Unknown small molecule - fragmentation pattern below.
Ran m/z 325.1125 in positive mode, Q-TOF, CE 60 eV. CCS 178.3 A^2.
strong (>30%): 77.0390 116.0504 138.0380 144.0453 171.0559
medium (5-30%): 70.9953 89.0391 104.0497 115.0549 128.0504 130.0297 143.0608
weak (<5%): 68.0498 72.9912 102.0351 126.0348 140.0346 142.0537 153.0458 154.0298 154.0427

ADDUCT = [M+H]+
FORMULA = C17H16N4OS
SMILES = O=C(NCc1csc(C2CC2)n1)c1c[nH]nc1-c1ccccc1
